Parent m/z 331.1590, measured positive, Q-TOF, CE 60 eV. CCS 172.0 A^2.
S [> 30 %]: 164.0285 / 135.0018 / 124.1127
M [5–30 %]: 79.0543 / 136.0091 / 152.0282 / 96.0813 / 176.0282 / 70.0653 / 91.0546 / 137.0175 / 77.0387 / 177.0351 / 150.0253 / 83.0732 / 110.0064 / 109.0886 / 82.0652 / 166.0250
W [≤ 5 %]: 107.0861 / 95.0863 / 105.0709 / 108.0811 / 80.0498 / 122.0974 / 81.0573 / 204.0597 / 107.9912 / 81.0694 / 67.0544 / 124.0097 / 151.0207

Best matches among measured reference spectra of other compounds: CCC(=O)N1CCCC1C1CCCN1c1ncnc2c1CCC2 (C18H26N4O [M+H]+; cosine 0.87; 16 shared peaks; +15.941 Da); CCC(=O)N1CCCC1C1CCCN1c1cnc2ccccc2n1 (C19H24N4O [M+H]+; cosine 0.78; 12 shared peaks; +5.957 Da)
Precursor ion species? [M+H]+
Candidate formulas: C17H22N4OS (+0.9 ppm), C15H29Cl2FO2 (-3.5 ppm), C10H19FN10S (+5.6 ppm); 45 CHNOPSFCl formulas within 10 ppm
Candidate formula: C17H22N4OS
Can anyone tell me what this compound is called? 1-(1'-{thieno[3,2-d]pyrimidin-4-yl}-[2,2'-bipyrrolidin]-1-yl)propan-1-one
Give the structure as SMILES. CCC(=O)N1CCCC1C1CCCN1c1ncnc2ccsc12
